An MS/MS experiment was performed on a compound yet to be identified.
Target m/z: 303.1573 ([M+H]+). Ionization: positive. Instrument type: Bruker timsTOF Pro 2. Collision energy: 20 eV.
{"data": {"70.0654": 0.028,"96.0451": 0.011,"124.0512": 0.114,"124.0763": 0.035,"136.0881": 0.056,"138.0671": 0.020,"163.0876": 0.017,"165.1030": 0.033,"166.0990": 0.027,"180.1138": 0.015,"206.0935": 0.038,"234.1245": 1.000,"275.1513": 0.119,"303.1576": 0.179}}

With [M+H]+ as the ion type, we get M = 303.1573 - 1.0073 = 302.1500.
With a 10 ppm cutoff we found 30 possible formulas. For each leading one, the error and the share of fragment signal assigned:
C9H21F3N6S -0.1 ppm, 96%
C11H19FN6O3 -0.8 ppm, 100%
C14H18N6O2 +3.0 ppm, 100%
C9H19ClN10 +5.8 ppm, 99%
C11H22N6O2S -8.2 ppm, 98%
Equal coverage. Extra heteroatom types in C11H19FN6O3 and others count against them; C14H18N6O2 stands (+3.0 ppm, RDBE 9).
My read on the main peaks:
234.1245 C12H16N3O2+, loss of C2H3N3
206.0935 C10H12N3O2+, loss of C4H7N3
165.1030 C9H13N2O+, loss of C5H6N4O
136.0881 C7H10N3+, loss of C7H9N3O2
124.0763 C7H10NO+, loss of C7H9N5O
124.0512 C5H6N3O+, loss of C9H13N3O
Here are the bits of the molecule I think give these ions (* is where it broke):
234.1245 *CCC(=O)N1CCCC1c1noc(C2CC2)n1
206.0935 *C(=O)N1CCCC1c1noc(C2CC2)n1
165.1030 *CCCC(*)c1noc(C2CC2)n1
124.0763 *CCC(=O)N1CCCC1*
Structure: O=C(CCn1ccnn1)N1CCCC1c1noc(C2CC2)n1 (C14H18N6O2).
